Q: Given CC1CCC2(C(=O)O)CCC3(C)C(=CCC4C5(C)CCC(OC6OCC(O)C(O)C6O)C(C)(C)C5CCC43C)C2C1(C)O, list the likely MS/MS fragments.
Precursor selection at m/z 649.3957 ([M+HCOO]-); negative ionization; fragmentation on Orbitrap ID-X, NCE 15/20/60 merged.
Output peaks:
59.013:495 83.013:99 85.029:99 101.024:233 131.034:192 603.389:999
